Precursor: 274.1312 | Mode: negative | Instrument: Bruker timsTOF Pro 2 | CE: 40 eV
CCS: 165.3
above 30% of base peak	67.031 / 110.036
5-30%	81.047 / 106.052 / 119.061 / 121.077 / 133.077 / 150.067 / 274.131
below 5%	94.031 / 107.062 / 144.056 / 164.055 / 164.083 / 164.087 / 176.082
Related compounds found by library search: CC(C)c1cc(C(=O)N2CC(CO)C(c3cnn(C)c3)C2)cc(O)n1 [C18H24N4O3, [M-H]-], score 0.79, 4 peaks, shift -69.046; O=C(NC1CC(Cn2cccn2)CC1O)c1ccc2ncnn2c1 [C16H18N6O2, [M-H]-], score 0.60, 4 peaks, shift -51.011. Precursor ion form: [M-H]-. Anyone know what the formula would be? C13H17N5O2. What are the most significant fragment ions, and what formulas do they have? 150.067 C7H8N3O-; 133.077 C8H9N2-; 121.077 C7H9N2-; 119.061 C7H7N2-; 110.036 C4H4N3O-; 107.062 C6H7N2-; 81.047 C4H5N2-; 67.031 C3H3N2-. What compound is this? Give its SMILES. Cn1nccc1C1OCCC1CNC(=O)c1cc[nH]n1.
